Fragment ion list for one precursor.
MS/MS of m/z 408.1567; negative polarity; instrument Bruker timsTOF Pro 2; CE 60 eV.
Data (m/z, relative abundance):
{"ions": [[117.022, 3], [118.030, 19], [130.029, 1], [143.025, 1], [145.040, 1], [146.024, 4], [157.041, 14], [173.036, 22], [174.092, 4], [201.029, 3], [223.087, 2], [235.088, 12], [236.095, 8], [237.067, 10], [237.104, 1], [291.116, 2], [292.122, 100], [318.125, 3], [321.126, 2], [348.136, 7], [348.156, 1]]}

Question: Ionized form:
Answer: [M-H]-
Question: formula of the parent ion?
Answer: C22H22N3O5-
Question: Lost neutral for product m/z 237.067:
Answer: C8H13NO3
Question: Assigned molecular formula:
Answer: C22H23N3O5
Question: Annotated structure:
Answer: c1(N2CCCCC2=O)ccc(C(=O)Nc2ccc(C(=O)NCC(=O)OC)cc2)cc1
